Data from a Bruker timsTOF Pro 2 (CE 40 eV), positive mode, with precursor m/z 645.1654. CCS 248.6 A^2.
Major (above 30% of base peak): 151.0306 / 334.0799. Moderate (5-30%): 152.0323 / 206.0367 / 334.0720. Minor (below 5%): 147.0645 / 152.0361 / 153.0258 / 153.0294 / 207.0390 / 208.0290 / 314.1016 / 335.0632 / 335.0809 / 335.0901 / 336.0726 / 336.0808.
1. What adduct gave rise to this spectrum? [2M+Na]+
2. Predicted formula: C12H17N5OS2
3. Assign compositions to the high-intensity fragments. 206.0367 C7H9N3NaOS+; 151.0306 C5H8N2NaS+
4. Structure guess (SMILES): CN(Cc1cscn1)C(=O)Nc1nnc(C(C)(C)C)s1
